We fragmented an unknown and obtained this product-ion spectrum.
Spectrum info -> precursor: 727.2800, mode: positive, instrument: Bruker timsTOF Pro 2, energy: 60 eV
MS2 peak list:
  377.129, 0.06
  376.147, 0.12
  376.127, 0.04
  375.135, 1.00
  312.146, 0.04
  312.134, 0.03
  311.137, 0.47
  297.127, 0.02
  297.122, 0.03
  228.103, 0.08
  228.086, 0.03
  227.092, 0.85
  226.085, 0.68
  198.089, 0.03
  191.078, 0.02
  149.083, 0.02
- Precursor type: [2M+Na]+
- Which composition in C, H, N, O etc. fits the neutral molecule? C17H24N2O4S
- Give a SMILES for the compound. COc1ccc(CN2CC(C(=O)NC(C)CS(C)=O)CC2=O)cc1
- What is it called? N-(1-methanesulfinylpropan-2-yl)-1-[(4-methoxyphenyl)methyl]-5-oxopyrrolidine-3-carboxamide
